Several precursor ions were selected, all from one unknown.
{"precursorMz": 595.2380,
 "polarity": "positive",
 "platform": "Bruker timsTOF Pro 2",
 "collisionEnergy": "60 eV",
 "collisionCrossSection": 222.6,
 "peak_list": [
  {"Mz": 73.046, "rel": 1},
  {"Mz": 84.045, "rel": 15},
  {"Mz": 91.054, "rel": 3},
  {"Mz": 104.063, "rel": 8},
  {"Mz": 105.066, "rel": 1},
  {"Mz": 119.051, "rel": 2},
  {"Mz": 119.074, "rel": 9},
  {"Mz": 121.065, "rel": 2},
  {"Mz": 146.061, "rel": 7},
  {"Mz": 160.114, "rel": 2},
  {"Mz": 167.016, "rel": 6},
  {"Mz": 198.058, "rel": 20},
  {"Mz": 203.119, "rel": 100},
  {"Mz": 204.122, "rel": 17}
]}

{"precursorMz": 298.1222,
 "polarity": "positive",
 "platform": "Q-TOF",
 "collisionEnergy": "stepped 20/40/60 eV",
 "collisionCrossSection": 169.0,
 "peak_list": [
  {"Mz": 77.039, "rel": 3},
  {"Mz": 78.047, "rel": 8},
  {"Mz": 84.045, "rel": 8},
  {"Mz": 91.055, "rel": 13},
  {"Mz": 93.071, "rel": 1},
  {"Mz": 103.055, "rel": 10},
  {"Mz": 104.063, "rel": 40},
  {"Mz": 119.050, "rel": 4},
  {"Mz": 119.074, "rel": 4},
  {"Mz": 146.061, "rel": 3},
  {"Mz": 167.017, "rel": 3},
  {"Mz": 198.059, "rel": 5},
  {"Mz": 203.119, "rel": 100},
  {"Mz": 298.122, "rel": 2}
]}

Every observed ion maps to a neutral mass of 297.1154 from 595.2380 as [2M+H]+, 297.1149 from 298.1222 as [M+H]+.
Top-ranked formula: C13H19N3O3S
Fragment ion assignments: from the [M+H]+ precursor, 203.119 C12H15N2O+; 104.063 C8H8+; 103.055 C8H7+; 91.055 C7H7+; 84.045 C4H6NO+
Deduced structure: CNS(=O)(=O)Cc1ccc(CNC(=O)N2CCC2)cc1
